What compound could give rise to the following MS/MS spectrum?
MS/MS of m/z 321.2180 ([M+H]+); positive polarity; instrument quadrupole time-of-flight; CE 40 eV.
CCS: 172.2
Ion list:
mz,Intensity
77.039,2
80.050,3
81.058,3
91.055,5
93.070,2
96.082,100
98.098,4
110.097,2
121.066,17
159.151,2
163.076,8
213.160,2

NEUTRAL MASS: 320.2100
PRECURSOR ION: C18H29N2O3+
FRAGMENTS: 163.076 C10H11O2+; 121.066 C8H9O+; 96.082 C6H10N+
FORMULA: C18H28N2O3
RDBE: 6
GROUPS: amide; alcohol; tertiary amine; benzene ring; piperidine
NAME: 1-{3-[(dimethylamino)methyl]-3-hydroxypiperidin-1-yl}-3-(3-methylphenoxy)propan-1-one
SMILES: Cc1cccc(OCCC(=O)N2CCCC(O)(CN(C)C)C2)c1
